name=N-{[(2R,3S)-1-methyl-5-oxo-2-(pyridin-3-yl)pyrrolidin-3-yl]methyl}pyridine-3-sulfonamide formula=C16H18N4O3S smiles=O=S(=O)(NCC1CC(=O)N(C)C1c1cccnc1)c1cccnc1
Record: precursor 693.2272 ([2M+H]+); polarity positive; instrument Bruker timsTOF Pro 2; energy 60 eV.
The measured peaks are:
132.085 5
133.075 6
141.997 6
146.059 7
171.019 6
171.022 6
177.103 78
204.117 4
347.117 100
CCS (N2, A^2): 258.1
